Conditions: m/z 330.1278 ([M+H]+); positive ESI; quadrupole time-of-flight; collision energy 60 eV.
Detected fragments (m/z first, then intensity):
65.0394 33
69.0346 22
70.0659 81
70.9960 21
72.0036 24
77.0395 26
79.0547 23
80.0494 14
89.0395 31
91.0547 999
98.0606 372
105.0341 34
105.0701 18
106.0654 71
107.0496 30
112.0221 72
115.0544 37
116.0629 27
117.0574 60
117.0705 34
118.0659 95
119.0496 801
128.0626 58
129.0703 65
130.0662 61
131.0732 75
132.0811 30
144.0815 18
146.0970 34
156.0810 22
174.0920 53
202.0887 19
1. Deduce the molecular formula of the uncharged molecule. C17H19N3O2S
2. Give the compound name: N-[(4-methyl-1,3-thiazol-2-yl)methyl]-3-[(2-oxopyrrolidin-1-yl)methyl]benzamide
3. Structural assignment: Cc1csc(CNC(=O)c2cccc(CN3CCCC3=O)c2)n1
